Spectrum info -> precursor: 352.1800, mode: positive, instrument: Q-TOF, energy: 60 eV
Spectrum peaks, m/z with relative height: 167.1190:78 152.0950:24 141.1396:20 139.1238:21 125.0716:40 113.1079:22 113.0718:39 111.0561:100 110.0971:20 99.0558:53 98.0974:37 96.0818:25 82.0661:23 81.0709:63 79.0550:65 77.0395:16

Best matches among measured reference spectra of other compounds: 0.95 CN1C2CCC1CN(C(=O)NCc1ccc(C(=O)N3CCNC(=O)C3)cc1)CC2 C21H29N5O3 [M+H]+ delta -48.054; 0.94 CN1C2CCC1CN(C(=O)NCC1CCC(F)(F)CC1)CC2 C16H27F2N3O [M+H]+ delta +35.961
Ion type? [M+H]+
Formula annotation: C18H26ClN3O2
Tentative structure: COC(CNC(=O)N1CCC2CCC(C1)N2C)c1ccc(Cl)cc1
Compound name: N-[2-(4-chlorophenyl)-2-methoxyethyl]-9-methyl-3,9-diazabicyclo[4.2.1]nonane-3-carboxamide
